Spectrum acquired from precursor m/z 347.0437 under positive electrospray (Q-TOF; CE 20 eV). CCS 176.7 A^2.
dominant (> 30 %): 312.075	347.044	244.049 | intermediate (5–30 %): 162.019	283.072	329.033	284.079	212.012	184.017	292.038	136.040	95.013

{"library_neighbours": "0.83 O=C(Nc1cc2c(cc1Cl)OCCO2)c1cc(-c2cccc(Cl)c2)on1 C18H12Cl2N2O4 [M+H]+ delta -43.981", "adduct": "[M+H]+", "neutral_mass": "346.0356", "candidate_formulas": "C16H11ClN2O5 (+2.2 ppm), C10H11F4N2O5P (+6.5 ppm), C15H8F2N4O2S (+8.2 ppm); 134 CHNOPSFCl formulas within 10 ppm", "formula": "C16H11ClN2O5", "precursor_ion": "C16H12ClN2O5+", "fragments": "312.075 C16H12N2O5+, 244.049 C12H8N2O4+, 162.019 C8H4NO3+", "smiles": "O=C(Nc1cc2c(cc1Cl)OCCO2)c1cc(-c2ccco2)on1"}
